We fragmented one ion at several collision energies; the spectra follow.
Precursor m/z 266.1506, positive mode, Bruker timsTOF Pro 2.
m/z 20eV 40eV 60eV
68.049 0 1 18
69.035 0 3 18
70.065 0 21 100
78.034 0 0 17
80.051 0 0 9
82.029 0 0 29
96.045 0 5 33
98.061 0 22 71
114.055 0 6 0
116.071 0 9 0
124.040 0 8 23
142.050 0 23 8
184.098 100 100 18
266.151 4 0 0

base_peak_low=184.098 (C9H14NO3+); base_peak_high=70.065 (C4H8N+)
adduct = [M+H]+
fragments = 184.098 C9H14NO3+; 142.050 C6H8NO3+; 124.040 C6H6NO2+; 98.061 C5H8NO+; 96.045 C5H6NO+; 82.029 C4H4NO+; 78.034 C5H4N+; 70.065 C4H8N+
formula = C13H19N3O3
smiles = Cc1nccn1CCCC(=O)N1CCC(C(=O)O)C1
name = 1-[4-(2-methyl-1H-imidazol-1-yl)butanoyl]pyrrolidine-3-carboxylic acid
